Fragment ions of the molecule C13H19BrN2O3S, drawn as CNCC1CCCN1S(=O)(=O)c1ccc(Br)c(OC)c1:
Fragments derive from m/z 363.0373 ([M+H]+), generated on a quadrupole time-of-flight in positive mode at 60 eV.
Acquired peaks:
70.066 | 3% C4H8N+ / 76.031 | 5% C6H4+ / 77.039 | 9% C6H5+ / 78.047 | 42% C6H6+ / 82.066 | 3% C5H8N+ / 96.082 | 8% C6H10N+ / 105.035 | 6% C7H5O+ / 154.950 | 100% C6H4Br+ / 156.965 | 12% C6H6Br+ / 169.937 | 70% C6H3BrO+ / 182.956 | 6% / 184.960 | 31% C7H6BrO+ / 202.972 | 4% / 212.966 | 5%
Ion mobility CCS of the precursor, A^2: 177.2
